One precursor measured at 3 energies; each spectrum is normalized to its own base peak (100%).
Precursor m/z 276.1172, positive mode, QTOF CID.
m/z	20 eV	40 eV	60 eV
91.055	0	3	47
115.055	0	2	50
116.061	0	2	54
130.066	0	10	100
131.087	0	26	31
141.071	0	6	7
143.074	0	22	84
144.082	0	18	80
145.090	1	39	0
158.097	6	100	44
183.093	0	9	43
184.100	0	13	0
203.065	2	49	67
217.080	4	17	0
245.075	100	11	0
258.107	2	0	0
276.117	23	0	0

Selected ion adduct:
[M+H]+
Key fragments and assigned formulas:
245.075 C13H13N2OS+; 217.080 C12H13N2S+; 203.065 C11H11N2S+; 91.055 C7H7+
Composition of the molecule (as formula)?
C14H17N3OS
What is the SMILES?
CNC(=O)CSc1nccn1-c1cc(C)cc(C)c1
